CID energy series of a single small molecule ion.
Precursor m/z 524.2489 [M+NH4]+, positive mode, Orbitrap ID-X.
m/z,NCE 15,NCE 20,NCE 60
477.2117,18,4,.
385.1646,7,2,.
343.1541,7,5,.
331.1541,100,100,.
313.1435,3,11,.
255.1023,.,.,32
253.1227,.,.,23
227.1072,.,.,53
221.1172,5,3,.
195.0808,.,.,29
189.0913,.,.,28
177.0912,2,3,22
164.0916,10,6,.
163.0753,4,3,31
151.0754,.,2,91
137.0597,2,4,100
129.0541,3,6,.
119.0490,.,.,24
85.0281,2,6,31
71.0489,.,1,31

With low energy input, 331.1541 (C19H23O5+) is the prominent product ion; with high energy input, 137.0597 (C8H9O2+) is.
Annotate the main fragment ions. 477.2117 C25H33O9+; 331.1541 C19H23O5+; 313.1435 C19H21O4+; 255.1023 C16H15O3+; 253.1227 C17H17O2+; 189.0913 C12H13O2+; 177.0912 C11H13O2+; 163.0753 C10H11O2+
Deduce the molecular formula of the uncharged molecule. C26H34O10
How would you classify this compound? Phenylpropanoids and polyketides / 2-arylbenzofuran flavonoids
Metabolite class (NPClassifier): Shikimates and Phenylpropanoids / Lignans / Neolignans
Connectivity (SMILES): COc1cc(C2Oc3c(OC)cc(CCCO)cc3C2CO)ccc1OC1OC(C)C(O)C(O)C1O
Assigned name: Icariside E4
